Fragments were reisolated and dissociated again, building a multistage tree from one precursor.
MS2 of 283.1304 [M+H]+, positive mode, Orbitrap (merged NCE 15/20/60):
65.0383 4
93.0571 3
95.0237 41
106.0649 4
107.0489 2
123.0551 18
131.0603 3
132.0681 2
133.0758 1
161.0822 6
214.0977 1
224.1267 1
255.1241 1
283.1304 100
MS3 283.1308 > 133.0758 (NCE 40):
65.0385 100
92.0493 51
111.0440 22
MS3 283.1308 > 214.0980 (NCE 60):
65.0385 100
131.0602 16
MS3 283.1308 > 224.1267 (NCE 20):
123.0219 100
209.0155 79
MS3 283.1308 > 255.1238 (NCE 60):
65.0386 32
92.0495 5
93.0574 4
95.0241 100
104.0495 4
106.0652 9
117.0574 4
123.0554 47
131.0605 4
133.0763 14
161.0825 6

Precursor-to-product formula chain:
C14H15N6O+ -(C2H3N3)-> C12H12N3O+
C14H15N6O+ -(N2)-> C14H15N4O+
1. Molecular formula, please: C14H14N6O
2. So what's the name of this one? 1-ethyl-N-[4-(1H-1,2,3-triazol-1-yl)phenyl]-1H-pyrazole-4-carboxamide
3. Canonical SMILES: CCn1cc(C(=O)Nc2ccc(-n3ccnn3)cc2)cn1
